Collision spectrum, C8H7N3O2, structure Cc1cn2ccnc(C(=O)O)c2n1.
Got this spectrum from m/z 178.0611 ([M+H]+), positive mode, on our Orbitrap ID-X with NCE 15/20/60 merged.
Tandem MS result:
strong (>30%): 134.0709
medium (5-30%): 107.0600 97.0393 80.0491
weak (<5%): 52.0179 53.0383 56.0492 66.0335 178.0610 86.0032 93.0444
